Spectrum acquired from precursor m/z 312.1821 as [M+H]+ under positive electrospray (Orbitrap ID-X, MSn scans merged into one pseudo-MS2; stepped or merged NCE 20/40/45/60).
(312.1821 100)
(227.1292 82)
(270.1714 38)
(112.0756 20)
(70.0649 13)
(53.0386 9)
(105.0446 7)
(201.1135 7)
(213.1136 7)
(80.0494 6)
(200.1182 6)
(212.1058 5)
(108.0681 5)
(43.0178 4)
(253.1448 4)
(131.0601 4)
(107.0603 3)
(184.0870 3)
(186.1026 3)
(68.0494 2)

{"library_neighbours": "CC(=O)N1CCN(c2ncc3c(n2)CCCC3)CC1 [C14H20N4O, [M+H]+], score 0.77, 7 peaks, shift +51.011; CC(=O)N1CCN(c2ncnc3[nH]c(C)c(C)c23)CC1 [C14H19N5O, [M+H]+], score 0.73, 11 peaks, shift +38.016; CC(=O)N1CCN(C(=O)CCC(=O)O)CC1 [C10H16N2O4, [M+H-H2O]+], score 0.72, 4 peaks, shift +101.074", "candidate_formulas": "C17H21N5O (+0.7 ppm), C13H26FNO6 (+1.3 ppm), C14H30FNOS2 (-1.5 ppm), C14H22FN5O2 (-3.0 ppm), C12H21F4N5 (+4.9 ppm); 10 CHNOPSFCl formulas within 5 ppm", "formula": "C17H21N5O", "fragments": "270.1714 C15H20N5+; 227.1292 C13H15N4+; 213.1136 C12H13N4+; 201.1135 C11H13N4+; 112.0756 C6H10NO+; 105.0446 C6H5N2+; 70.0649 C4H8N+; 53.0386 C4H5+", "neutral_losses": "C2H2O (ketene) to 270.1714", "smiles": "n1c(CC)cc(N2CCN(C(C)=O)CC2)nc1-c1ccncc1"}
